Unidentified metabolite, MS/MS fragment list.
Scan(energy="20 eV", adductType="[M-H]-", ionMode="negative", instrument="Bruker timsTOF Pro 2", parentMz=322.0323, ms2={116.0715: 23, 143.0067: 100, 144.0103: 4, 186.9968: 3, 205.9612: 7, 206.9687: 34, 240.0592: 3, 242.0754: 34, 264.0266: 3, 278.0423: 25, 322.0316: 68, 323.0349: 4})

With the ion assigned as [M-H]-, the free molecule has mass 322.0323 + 1.0073 = 323.0396.
Mass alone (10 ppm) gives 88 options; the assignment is C12H15ClFNO4S, error +0.4 ppm, RDBE 5.
Product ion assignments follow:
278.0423 C11H14ClFNO2S-, loss of carbon dioxide (CO2)
206.9687 C7H5ClFO2S-, loss of C5H9NO2
205.9612 C7H4ClFO2S-, loss of C5H10NO2
143.0067 C7H5ClF-, loss of C5H9NO4S
116.0715 C5H10NO2-, loss of C7H4ClFO2S
Here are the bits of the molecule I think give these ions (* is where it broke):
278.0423 *CN(CCC)S(=O)(=O)Cc1cc(F)ccc1Cl
206.9687 *S(=O)(=O)Cc1cc(F)ccc1Cl
205.9612 *S(=O)(=O)Cc1cc(F)ccc1Cl
143.0067 *Cc1cc(F)ccc1Cl
Taken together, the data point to CCCN(CC(=O)O)S(=O)(=O)Cc1cc(F)ccc1Cl (C12H15ClFNO4S).
